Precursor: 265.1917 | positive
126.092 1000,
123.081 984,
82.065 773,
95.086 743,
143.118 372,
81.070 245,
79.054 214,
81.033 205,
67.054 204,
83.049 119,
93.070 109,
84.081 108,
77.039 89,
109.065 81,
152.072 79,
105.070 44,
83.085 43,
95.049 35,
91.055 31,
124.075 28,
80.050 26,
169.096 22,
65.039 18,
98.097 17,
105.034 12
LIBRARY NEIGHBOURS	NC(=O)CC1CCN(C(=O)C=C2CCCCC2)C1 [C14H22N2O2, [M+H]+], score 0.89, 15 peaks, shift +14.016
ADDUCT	[M+H]+
CANDIDATE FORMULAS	C8H24N8S (-0.2 ppm), C12H25FN2O3 (-1.9 ppm), C15H24N2O2 (+2.4 ppm), C14H29ClO2 (-4.5 ppm), C8H21FN8O (+8.3 ppm); 7 CHNOPSFCl formulas within 10 ppm
FORMULA	C15H24N2O2
FRAGMENTS	143.118 C7H15N2O+; 126.092 C7H12NO+; 123.081 C8H11O+; 95.086 C7H11+; 82.065 C5H8N+
SMILES	NC(=O)CC1CCN(C(=O)C=C2CCCCC2)CC1
NAME	2-[1-(2-cyclohexylideneacetyl)piperidin-4-yl]acetamide
INSTRUMENT	Bruker timsTOF Pro 2
COLLISION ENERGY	40 eV
CCS	164.7
